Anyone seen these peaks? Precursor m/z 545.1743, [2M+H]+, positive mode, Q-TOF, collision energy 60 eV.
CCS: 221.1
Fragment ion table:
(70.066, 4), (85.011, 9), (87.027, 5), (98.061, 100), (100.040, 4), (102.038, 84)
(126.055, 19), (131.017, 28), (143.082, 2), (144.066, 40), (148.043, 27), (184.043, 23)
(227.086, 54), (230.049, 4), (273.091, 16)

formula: C11H16N2O4S
fragments: 144.066 C6H10NO3+, 102.038 C4H8NS+, 98.061 C5H8NO+
rdbe: 5
smiles: CN1CC(C(=O)NC2(C(=O)O)CCSC2)CC1=O
name: 3-(1-methyl-5-oxopyrrolidine-3-amido)thiolane-3-carboxylic acid
